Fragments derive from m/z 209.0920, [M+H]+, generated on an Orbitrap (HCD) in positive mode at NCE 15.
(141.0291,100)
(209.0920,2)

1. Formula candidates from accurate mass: C10H12N2O3 (-0.3 ppm), C8H14F2N2S (+0.7 ppm), C5H13ClN6O (+3.8 ppm)
2. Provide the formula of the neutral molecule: C10H12N2O3
3. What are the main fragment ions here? 141.0291 C5H5N2O3+
4. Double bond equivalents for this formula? 6
5. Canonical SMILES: O=C(O)c1ccc(OC2CCCC2)nn1
